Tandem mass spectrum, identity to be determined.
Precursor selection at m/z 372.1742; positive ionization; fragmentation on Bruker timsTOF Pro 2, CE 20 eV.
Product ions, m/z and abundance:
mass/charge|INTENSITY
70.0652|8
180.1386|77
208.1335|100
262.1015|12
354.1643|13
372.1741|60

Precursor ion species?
[M+H]+
Loss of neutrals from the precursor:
H2O (water) to 354.1643
Composition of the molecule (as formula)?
C20H25N3O2S
Annotation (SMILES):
O=C(NCc1nc2ccccc2s1)C1CCCN1C(=O)C1CCCCC1
